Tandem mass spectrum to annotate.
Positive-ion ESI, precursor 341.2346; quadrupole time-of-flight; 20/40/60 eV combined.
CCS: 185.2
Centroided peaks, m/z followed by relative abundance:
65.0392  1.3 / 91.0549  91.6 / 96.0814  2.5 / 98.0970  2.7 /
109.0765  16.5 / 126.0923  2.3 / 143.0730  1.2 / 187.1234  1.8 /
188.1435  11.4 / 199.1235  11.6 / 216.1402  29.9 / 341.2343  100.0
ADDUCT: [M+H]+
FORMULA: C20H28N4O
SMILES: Cc1cc(CNC(=O)C2(C)CCN(Cc3ccccc3)CC2)n(C)n1
